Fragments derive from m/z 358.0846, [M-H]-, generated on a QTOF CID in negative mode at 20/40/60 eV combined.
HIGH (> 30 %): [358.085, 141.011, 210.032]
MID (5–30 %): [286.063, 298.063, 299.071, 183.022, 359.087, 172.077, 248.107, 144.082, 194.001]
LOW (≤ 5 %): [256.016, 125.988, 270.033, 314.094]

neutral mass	359.0924
precursor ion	C19H17ClNO4-
fragments	286.063 C16H13ClNO2-, 210.032 C10H9ClNO2-, 141.011 C7H6ClO-
formula	C19H18ClNO4
rdbe	11
groups	carboxylic acid; amide; methoxy; benzene ring; pyrrolidine; aryl chloride
name	(5S)-1-(4-chloro-3-methoxybenzoyl)-5-phenylpyrrolidine-2-carboxylic acid
smiles	COc1cc(C(=O)N2C(C(=O)O)CCC2c2ccccc2)ccc1Cl
